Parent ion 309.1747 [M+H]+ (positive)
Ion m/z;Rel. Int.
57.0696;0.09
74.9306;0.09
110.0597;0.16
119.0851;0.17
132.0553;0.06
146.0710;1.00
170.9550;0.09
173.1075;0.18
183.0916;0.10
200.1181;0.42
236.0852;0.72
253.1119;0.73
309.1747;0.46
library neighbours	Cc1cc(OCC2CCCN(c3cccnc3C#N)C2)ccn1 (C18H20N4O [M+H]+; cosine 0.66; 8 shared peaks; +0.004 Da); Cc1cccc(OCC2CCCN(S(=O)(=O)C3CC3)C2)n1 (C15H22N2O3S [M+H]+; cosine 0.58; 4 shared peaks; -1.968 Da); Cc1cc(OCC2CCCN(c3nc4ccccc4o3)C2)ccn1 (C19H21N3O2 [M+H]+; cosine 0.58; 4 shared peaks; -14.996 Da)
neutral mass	308.1671
formula	C15H24N4OS
neutral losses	C4H8 (butene) to 253.1119
smiles	CSc1nc(C)cc(N2CCC(C(=O)NC(C)(C)C)C2)n1
instrument	Orbitrap ID-X
collision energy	45% (normalized)
